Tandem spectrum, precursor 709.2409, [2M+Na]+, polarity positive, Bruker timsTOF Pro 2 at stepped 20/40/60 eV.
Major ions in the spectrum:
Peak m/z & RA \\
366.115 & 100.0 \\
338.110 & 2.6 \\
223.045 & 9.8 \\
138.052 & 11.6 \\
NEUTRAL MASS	343.1256
FORMULA	C14H16F3N5O2
SMILES	CCC(CO)NC(=O)Nc1cn(-c2ccccc2C(F)(F)F)nn1
NAME	3-[(2S)-1-hydroxybutan-2-yl]-1-{1-[2-(trifluoromethyl)phenyl]-1H-1,2,3-triazol-4-yl}urea
